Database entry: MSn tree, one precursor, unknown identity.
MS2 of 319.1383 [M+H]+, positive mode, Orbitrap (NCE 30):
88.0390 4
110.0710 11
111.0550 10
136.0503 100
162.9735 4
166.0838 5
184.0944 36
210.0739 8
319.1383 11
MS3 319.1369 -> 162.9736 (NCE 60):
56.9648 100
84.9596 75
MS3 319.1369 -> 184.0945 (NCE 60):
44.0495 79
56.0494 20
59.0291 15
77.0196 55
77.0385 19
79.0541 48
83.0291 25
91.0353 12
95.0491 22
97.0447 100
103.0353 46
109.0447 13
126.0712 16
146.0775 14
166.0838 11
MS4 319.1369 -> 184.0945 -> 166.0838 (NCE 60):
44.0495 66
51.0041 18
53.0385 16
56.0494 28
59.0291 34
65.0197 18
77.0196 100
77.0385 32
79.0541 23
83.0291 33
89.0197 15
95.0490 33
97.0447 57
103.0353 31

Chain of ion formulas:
C13H18F3N4O2+ -(C6H5N3O)-> C7H13F3NO+ -(H2O)-> C7H11F3N+
FORMULA: C13H17F3N4O2
SMILES: Cc1nccc(NC(=O)N2CCCC(O)(C(F)(F)F)CC2)n1
